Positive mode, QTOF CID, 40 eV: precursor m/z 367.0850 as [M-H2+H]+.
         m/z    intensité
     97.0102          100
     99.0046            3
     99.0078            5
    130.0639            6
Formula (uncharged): C18H16N4O3S. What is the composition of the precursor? C18H15N4O3S+. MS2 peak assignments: 130.0639 C9H8N+; 99.0078 C4H3O3+; 97.0102 C5H5S+. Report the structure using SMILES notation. O=C(O)C1Cc2ccccc2CN1C(=O)c1cn(Cc2cccs2)nn1.
